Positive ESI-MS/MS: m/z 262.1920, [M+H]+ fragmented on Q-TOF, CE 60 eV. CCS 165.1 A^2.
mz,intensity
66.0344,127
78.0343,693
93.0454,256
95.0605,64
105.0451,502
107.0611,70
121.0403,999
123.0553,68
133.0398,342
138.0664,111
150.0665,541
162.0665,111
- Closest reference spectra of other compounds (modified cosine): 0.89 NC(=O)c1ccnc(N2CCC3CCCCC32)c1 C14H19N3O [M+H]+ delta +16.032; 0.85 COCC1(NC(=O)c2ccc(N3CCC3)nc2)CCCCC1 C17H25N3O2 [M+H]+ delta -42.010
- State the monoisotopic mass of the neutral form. 261.1841
- Which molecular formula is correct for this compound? C15H23N3O
- Main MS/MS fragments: 150.0665 C7H8N3O+, 121.0403 C6H5N2O+, 78.0343 C5H4N+
- Determine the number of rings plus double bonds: 6
- Best-matching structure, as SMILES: C1CCC(CC(C)(C)C)N1c1cc(C(N)=O)ccn1
